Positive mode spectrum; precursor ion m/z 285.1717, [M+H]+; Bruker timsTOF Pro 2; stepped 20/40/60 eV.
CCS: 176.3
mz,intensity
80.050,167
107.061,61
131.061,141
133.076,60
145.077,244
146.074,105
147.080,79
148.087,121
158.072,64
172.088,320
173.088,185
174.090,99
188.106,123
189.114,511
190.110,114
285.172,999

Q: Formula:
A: C16H20N4O
Q: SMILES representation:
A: Cn1cc(Nc2cccc(NC(=O)CC3CCC3)c2)cn1
